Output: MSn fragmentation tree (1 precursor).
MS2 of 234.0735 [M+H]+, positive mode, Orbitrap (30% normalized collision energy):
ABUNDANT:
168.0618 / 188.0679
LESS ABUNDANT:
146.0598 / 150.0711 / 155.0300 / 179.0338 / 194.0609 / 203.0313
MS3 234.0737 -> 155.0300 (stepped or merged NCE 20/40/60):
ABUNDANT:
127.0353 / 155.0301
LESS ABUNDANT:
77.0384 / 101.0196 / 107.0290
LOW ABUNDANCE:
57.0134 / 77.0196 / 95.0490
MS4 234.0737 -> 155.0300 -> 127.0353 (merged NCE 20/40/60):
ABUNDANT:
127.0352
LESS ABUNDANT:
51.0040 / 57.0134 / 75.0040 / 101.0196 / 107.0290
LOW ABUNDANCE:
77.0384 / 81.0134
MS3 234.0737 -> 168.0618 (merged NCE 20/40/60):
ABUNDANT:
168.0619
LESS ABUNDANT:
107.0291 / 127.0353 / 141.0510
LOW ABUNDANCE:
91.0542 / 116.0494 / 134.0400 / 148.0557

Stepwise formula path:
C10H11F3NO2+ -(C2H6FNO)-> C8H5F2O+ -(CO)-> C7H5F2+
C10H11F3NO2+ -(CH3FO2)-> C9H8F2N+
Deduce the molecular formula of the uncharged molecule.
C10H10F3NO2
Elucidated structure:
CNC(C(=O)O)c1ccccc1C(F)(F)F
